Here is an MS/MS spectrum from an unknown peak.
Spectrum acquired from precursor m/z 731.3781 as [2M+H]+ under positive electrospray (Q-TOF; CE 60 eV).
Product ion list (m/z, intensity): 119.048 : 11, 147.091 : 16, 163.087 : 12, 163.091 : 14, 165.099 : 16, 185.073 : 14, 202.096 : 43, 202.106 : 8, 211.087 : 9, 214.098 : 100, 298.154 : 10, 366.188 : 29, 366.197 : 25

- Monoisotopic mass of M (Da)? 365.1852
- Annotated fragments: 298.154 C17H20N3O2+; 214.098 C12H12N3O+; 211.087 C13H11N2O+; 202.096 C11H12N3O+; 163.087 C9H11N2O+; 147.091 C9H11N2+; 119.048 C8H7O+
- What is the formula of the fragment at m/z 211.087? C13H11N2O+
- Best-fit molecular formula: C20H23N5O2
- What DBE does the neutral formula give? 12
- List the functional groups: amide; benzene ring; imidazole; pyrazole
- Any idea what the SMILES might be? O=C(NCC1CCCOC1c1cn[nH]c1)c1cccc(Cn2ccnc2)c1
